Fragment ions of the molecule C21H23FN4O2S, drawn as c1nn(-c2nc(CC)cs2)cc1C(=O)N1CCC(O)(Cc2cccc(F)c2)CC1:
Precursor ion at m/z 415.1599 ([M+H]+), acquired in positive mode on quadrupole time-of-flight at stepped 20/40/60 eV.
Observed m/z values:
strong (>30%): 397.1513 206.0394 179.0285
medium (5-30%): 415.1615 151.0334
weak (<5%): 154.0441
